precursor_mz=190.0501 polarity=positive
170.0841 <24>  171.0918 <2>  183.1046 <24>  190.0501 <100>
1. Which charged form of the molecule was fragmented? [M+H]+
2. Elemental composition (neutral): C10H7NO3
3. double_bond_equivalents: 8
4. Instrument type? Orbitrap ID-X
5. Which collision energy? NCE 20
